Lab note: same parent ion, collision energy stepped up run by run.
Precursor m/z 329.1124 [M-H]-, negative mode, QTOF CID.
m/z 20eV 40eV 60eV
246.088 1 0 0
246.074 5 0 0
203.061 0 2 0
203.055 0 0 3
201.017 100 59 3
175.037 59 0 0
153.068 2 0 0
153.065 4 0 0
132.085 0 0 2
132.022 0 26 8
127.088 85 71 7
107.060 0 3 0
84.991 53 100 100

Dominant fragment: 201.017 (C9H4F3O2-) at low energy, 84.991 (CF3O-) at high energy.
1. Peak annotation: 201.017 C9H4F3O2-; 175.037 C8H6F3O-; 132.022 C8H4O2-; 127.088 C6H11N2O-; 84.991 CF3O-
2. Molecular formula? C15H17F3N2O3
3. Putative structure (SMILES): CN(CC(=O)NC1CC1)C(=O)Cc1ccc(OC(F)(F)F)cc1
